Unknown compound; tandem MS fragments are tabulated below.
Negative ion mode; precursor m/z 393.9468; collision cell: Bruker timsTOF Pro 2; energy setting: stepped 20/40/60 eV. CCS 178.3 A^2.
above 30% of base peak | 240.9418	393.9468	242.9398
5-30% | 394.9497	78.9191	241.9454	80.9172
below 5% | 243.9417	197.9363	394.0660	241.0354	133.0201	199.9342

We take [M-H]-, so the intact neutral weighs 393.9468 + 1.0073 = 394.9541 Da.
Elemental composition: C15H8BrF2N3OS, +0.3 ppm, RDBE 12.
Interpretation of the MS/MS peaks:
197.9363 C7H2BrFN-, loss of C8H5FN2OS
78.9191 Br-, loss of C15H7F2N3OS; bromide
Our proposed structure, O=C(Nc1nc(-c2ccc(F)cc2)ns1)c1cc(F)cc(Br)c1, matches the formula C15H8BrF2N3OS.
